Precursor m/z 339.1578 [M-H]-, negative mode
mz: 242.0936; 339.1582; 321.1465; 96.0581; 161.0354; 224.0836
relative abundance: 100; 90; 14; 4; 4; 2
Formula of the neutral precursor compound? C17H20N6O2
Neutral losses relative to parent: H2O (water) to 321.1465
RDBE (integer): 11
Translate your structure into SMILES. Cn1cnnc1CC1(O)CCCN(C(=O)c2cccc3cn[nH]c23)C1
MS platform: Bruker timsTOF Pro 2
CE: 20 eV
Collision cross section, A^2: 177.0
